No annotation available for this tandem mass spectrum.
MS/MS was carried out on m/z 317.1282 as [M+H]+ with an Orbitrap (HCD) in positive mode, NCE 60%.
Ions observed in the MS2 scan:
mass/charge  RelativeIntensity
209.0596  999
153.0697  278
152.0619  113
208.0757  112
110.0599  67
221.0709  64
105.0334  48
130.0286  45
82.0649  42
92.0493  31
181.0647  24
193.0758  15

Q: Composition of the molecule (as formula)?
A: C20H16N2O2
Q: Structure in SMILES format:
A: O=C(NCc1cccnc1)c1ccccc1C(=O)c1ccccc1
